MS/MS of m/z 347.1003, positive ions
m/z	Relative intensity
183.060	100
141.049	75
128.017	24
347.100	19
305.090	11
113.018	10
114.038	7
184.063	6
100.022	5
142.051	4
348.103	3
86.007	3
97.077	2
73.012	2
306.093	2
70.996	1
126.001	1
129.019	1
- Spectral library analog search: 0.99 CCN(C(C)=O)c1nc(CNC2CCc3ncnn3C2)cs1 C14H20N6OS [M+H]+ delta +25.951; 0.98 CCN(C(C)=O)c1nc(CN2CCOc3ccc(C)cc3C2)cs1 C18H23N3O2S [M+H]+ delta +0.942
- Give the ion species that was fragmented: [M+H]+
- Formula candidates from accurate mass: C18H13F3N2O2 (+0.3 ppm), C16H18N4OS2 (+2.4 ppm), C12H15F5N2O4 (-6.3 ppm), C16H21ClFO3P (+8.5 ppm), C9H23N4O4PS2 (+9.2 ppm); 100 CHNOPSFCl formulas within 10 ppm
- From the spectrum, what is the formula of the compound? C16H18N4OS2
- Neutral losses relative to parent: C2H2O (ketene) to 305.090
- Top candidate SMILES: CCN(C(C)=O)c1nc(CSc2nc(C)cc(C)c2C#N)cs1
- MS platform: Bruker timsTOF Pro 2
- Collision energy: stepped 20/40/60 eV
- CCS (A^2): 179.0
